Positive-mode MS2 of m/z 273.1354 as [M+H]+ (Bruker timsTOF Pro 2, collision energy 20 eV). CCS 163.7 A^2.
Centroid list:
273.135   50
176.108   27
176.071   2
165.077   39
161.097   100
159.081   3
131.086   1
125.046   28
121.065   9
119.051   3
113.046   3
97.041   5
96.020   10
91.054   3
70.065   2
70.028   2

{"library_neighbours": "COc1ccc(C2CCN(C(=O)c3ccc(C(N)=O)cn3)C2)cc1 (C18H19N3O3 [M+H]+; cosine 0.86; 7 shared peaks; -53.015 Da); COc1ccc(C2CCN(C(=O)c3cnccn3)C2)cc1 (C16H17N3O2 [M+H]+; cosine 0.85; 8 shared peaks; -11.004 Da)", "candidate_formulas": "C11H17FN4O3 (-1.3 ppm), C14H16N4O2 (+2.9 ppm), C6H21ClN8S (-6.3 ppm); 19 CHNOPSFCl formulas within 10 ppm", "formula": "C14H16N4O2", "fragments": "176.108 C11H14NO+; 165.077 C7H9N4O+; 161.097 C11H13O+; 125.046 C4H5N4O+; 121.065 C8H9O+; 113.046 C3H5N4O+; 96.020 C3H2N3O+; 91.054 C7H7+", "diagnostic_ions": "91.054 = benzyl/tropylium; 70.065 = pyrrolinium (proline/pyrrolidine immonium)", "groups": "amide; methoxy; benzene ring; pyrrolidine", "smiles": "COc1ccccc1C1CCN(C(=O)c2c[nH]nn2)C1", "name": "4-[3-(2-methoxyphenyl)pyrrolidine-1-carbonyl]-1H-1,2,3-triazole"}
